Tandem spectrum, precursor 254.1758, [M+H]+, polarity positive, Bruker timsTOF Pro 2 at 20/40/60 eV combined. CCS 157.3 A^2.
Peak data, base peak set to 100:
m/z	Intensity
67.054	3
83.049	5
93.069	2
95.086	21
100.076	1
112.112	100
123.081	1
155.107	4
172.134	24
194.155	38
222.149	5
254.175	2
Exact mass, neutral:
253.1678
Assign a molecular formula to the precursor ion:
C14H24NO3+
Composition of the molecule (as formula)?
C14H23NO3
Please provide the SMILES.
COC(=O)C1(NC(=O)C2CCC2)CCC(C)CC1
